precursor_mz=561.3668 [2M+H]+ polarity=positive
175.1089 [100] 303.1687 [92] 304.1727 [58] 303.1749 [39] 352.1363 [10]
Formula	C15H24N2O3
Smiles	C1CCC(COC)(C(N)=O)N1C(=O)CC1=CCCCC1
Instrument	Bruker timsTOF Pro 2
Collision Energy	60 eV
